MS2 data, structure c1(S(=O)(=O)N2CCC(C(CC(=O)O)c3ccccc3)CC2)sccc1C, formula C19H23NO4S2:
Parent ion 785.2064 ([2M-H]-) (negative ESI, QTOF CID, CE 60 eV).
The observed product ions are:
97.0118 = 2.3; 148.0443 = 2.1; 159.1178 = 2.3; 159.9659 = 2.5; 160.9741 = 12.4; 175.9846 = 30.7; 244.0474 = 7.0; 252.1058 = 10.3; 348.1103 = 56.0; 374.0887 = 2.6; 392.1000 = 100.0
Collision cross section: 262.8
